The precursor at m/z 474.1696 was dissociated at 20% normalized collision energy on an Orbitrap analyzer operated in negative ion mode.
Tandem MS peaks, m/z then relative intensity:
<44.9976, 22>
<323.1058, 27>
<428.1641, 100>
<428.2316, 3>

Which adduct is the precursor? [M+HCOO]-
Which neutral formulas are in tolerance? C23H20FN7O (+0.1 ppm), C10H27F4N9OS2 (-0.5 ppm), C14H25F6N3O5 (+3.6 ppm); 78 CHNOPSFCl formulas within 5 ppm
Provide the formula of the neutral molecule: C23H20FN7O
Which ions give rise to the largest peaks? 428.1641 C23H19FN7O-, 323.1058 C16H12FN6O-
Best-matching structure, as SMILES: O=C(CCc1nnc2c3cc(-c4ccc(F)cc4)nn3ccn12)NCCc1cccnc1
Exam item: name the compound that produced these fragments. 3-[9-(4-FLUOROPHENYL)PYRAZOLO[1,5-A][1,2,4]TRIAZOLO[3,4-C]PYRAZIN-3-YL]-N-[2-(3-PYRIDINYL)ETHYL]PROPANAMIDE
